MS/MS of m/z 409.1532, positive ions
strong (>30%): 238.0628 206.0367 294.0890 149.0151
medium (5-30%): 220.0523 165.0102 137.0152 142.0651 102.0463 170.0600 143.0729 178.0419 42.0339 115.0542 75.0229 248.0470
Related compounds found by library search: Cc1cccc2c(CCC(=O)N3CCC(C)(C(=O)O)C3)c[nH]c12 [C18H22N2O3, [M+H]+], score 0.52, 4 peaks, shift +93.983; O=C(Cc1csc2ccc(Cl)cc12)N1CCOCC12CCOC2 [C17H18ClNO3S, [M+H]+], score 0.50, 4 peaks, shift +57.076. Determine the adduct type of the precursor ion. [M+H]+. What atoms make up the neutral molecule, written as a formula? C20H25ClN2O5. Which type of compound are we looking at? Organoheterocyclic compounds > Pyridines and derivatives > Hydropyridines. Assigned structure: CCOC(=O)C1=C(COCCN)NC(C)=C(C(=O)OC)C1c1ccccc1Cl. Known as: Levamlodipine. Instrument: Orbitrap ID-X, MSn scans merged into one pseudo-MS2. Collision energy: stepped or merged NCE 15/20/40/60.
